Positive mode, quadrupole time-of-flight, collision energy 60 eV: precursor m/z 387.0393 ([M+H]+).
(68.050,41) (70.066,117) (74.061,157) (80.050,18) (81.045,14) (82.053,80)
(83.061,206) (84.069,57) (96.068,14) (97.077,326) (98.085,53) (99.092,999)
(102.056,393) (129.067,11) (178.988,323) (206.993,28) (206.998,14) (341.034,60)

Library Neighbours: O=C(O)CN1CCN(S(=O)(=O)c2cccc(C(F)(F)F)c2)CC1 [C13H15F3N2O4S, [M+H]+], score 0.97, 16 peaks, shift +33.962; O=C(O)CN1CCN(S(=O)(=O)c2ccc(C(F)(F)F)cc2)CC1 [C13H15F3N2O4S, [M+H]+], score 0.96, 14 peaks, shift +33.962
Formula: C13H14ClF3N2O4S
Smiles: C1CN(CC(=O)O)CCN1S(=O)(=O)c1ccc(Cl)c(C(F)(F)F)c1
Name: 2-{4-[4-chloro-3-(trifluoromethyl)benzenesulfonyl]piperazin-1-yl}acetic acid
